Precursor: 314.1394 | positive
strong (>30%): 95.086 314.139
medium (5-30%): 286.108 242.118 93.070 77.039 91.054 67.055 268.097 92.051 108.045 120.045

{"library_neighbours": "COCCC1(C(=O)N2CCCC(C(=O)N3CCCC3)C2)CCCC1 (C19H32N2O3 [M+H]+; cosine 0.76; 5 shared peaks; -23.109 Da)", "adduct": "[M+H]+", "formula": "C18H19NO4", "fragments": "286.108 C16H16NO4+, 242.118 C15H16NO2+, 95.086 C7H11+", "neutral_losses": "C2H4 (ethylene) to 286.108", "diagnostic_ions": "77.039 = phenyl", "smiles": "CCOC(=O)c1ccc(N2C(=O)C3CC=C(C)CC3C2=O)cc1", "instrument": "Bruker timsTOF Pro 2", "collision_energy": "stepped 20/40/60 eV", "ccs": "177.8"}
